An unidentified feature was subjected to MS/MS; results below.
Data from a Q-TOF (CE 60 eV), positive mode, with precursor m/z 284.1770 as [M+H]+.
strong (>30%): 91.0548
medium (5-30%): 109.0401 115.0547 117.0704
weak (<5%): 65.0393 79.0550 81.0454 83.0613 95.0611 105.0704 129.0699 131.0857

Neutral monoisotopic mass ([M+H]+): 284.1770 - 1.0073 = 283.1697 Da
Note: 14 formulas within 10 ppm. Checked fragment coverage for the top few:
C14H22FN3O2 +0.4 ppm, 87%
C15H26NO2P -1.4 ppm, 66%
C17H21N3O +4.5 ppm, 94%
C14H25N3OS -7.5 ppm, 83%
C10H18FN9 +9.9 ppm, 83%
C17H21N3O is favoured by the fragmentation data (+4.5 ppm; RDBE 9).
Fragment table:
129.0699 C10H9+, loss of C7H13N3O
117.0704 C9H9+, loss of C8H13N3O
115.0547 C9H7+, loss of C8H15N3O
109.0401 C5H5N2O+, loss of C12H17N
91.0548 C7H7+, loss of C10H15N3O; benzyl/tropylium
The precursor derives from 1-methyl-5-[2-(2-phenylethyl)pyrrolidine-1-carbonyl]-1H-pyrazole (C17H21N3O), SMILES Cn1nccc1C(=O)N1CCCC1CCc1ccccc1.
